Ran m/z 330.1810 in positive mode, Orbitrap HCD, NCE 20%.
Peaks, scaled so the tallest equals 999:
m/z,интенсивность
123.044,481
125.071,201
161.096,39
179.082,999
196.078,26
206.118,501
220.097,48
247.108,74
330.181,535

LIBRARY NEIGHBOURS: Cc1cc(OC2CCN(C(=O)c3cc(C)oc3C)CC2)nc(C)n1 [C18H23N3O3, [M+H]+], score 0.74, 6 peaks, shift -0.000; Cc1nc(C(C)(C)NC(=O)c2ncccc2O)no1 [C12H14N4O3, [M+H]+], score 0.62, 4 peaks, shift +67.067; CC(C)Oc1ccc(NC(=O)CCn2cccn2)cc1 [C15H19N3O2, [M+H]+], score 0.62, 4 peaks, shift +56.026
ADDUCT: [M+H]+
NEUTRAL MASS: 329.1739
FORMULA: C18H23N3O3
FRAGMENTS: 179.082 C9H11N2O2+, 125.071 C6H9N2O+
RDBE: 9
SMILES: COc1cccc(CCNC(=O)Cn2cnc(C(C)C)cc2=O)c1
